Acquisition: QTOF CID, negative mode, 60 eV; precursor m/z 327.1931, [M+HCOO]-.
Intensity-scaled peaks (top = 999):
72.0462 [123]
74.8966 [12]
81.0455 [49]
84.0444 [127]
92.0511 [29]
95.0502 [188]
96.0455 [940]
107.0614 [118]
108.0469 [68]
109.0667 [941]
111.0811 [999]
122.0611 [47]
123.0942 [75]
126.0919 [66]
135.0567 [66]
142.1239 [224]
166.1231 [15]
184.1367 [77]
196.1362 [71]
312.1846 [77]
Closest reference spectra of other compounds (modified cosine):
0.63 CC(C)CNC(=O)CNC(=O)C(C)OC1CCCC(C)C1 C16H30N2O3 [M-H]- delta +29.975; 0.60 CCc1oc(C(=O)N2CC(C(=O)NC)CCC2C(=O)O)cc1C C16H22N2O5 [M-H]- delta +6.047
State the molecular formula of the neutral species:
C15H26N2O3
What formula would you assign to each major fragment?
142.1239 C8H16NO-, 111.0811 C7H11O-, 109.0667 C7H9O-, 107.0614 C6H7N2-, 96.0455 C5H6NO-, 95.0502 C6H7O-, 84.0444 C4H6NO-, 72.0462 C3H6NO-
Assigned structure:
CC1(C)CCCC1(O)CNC(=O)CC1CCCC(=O)N1
